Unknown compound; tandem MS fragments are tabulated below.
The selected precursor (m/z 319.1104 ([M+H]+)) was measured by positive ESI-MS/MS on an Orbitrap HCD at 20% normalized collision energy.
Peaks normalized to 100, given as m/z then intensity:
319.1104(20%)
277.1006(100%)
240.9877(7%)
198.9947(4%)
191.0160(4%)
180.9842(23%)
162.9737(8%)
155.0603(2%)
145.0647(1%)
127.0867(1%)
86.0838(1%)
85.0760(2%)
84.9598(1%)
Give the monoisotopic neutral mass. 318.1038. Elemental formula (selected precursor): C16H19N2O3S+. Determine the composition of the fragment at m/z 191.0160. C10H7O2S+. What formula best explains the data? C16H18N2O3S. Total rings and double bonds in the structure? 9. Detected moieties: amide, sulfonamide, benzene ring, piperazine. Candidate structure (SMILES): CC(=O)N1CCN(S(=O)(=O)c2cccc3ccccc23)CC1.
